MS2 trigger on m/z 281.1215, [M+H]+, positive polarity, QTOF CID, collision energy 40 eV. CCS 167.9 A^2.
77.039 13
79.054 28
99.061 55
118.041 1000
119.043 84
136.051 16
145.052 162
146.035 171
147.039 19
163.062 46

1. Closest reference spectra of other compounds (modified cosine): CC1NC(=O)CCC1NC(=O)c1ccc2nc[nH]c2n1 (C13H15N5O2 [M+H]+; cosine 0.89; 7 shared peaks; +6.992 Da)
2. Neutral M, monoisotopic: 280.1136
3. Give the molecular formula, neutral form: C13H14F2N4O
4. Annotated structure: O=C(NC1CCC(F)(F)CC1)c1ccc2nc[nH]c2n1
